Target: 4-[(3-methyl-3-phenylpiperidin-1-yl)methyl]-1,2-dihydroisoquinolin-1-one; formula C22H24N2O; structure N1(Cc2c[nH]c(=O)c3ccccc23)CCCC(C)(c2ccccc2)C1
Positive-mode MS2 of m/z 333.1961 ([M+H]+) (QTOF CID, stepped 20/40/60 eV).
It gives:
77.039 / 0.026, 81.070 / 0.049, 91.054 / 0.315, 103.054 / 0.105, 105.070 / 0.057, 117.070 / 0.091, 130.065 / 0.123, 131.050 / 0.118, 158.061 / 0.707, 159.118 / 0.032, 176.144 / 1.000, 333.196 / 0.058
